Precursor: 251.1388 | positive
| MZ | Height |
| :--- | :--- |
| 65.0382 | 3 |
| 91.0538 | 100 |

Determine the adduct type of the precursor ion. [M+H]+. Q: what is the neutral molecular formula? C13H18N2O3. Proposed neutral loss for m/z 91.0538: C6H12N2O3. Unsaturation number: 6. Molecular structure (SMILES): O=C(OCc1ccccc1)N1CCNCC1CO. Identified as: Benzyl 2-(hydroxymethyl)piperazine-1-carboxylate. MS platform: Orbitrap ID-X. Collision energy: 60% (normalized).
